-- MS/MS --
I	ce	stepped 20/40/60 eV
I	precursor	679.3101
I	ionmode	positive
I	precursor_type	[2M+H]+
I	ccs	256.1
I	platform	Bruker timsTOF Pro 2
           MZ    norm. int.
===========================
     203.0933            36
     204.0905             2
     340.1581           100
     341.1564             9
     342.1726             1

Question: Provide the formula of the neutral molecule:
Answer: C15H19F2N5O2
Question: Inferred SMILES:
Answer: CCn1cc(C(=O)N2CCOC(C(F)F)C2)c(-c2cnn(C)c2)n1
